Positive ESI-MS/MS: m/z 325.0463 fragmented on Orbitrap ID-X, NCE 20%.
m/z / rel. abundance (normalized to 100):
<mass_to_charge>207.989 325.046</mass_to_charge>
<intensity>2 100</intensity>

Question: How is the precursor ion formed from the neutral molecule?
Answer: [M+H]+
Question: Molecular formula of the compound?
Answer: C17H12N2OS2
Question: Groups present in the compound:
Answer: benzene ring, thiophene, pyrimidine
Question: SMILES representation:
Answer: Cc1ccc(-n2cnc3scc(-c4cccs4)c3c2=O)cc1
Question: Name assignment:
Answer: 5-Thiophen-2-yl-3-p-tolyl-3H-thieno[2,3-d]pyrimidin-4-one
